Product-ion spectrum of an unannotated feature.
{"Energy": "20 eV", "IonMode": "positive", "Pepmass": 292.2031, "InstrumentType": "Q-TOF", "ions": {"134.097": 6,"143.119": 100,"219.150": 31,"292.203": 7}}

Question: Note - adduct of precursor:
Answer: [M+H]+
Question: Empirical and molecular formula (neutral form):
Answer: C16H25N3O2
Question: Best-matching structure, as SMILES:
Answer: CCNC(=O)CN(CC)CC(=O)Nc1cccc(CC)c1
